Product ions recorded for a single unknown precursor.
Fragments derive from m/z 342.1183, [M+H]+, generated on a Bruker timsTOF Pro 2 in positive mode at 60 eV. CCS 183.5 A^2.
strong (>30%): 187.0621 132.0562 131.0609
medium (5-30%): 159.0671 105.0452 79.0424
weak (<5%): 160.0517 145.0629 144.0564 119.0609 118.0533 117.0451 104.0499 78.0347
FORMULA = C14H14F3N5O2
GROUPS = methoxy, urea, pyridine, pyrazole, trifluoromethyl
SMILES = COC1(C(F)(F)F)CN(C(=O)Nc2cnn(-c3ccncc3)c2)C1
NAME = 3-methoxy-N-[1-(pyridin-4-yl)-1H-pyrazol-4-yl]-3-(trifluoromethyl)azetidine-1-carboxamide
